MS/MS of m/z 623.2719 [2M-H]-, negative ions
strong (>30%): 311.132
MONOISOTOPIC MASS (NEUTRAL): 312.1398
Elemental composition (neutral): C14H18F2N4O2
Which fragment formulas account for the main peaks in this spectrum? 311.132 C14H17F2N4O2-
Rings/DBs: 7
Which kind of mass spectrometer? Bruker timsTOF Pro 2
Collision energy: 20 eV
Collision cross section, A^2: 275.3
